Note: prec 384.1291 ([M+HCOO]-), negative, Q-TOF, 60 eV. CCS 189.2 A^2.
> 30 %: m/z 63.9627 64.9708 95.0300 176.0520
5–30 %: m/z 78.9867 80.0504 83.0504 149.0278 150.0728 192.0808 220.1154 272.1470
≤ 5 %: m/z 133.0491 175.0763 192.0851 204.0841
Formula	C17H22FNO3S
Smiles	O=C(CC1CCS(=O)(=O)C1)NC(c1ccc(F)cc1)C1CCC1
